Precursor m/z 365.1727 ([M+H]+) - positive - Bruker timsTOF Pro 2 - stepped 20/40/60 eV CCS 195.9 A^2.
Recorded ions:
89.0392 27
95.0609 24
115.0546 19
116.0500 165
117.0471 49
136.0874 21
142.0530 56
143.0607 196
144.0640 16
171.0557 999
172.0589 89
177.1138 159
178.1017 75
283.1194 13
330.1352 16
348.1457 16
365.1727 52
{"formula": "C19H20N6O2", "precursor_ion": "C19H21N6O2+", "smiles": "C1CC(=O)NC(c2ccnn2C)C1NC(=O)c1ccc(-n2cccn2)cc1"}
